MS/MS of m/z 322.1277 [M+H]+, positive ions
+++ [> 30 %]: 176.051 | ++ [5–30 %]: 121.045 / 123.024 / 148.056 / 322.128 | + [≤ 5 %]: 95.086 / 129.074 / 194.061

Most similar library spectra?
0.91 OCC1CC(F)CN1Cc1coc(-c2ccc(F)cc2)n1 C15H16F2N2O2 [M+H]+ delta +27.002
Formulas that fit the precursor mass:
C17H20FNO2S (+1.7 ppm), C12H15F4N5O (-2.6 ppm), C9H17ClFN9O (-7.6 ppm), C10H20F4N3O2P (-7.8 ppm); 47 CHNOPSFCl formulas within 10 ppm
Which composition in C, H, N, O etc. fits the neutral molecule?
C17H20FNO2S
What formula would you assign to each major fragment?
176.051 C10H7FNO+, 148.056 C9H7FN+, 129.074 C7H13S+, 95.086 C7H11+
Key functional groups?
benzene ring, aryl fluoride
What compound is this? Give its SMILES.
O=S(Cc1coc(-c2ccc(F)cc2)n1)CC1CCCCC1
MS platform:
Bruker timsTOF Pro 2
Which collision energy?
20 eV
Collision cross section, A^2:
177.2
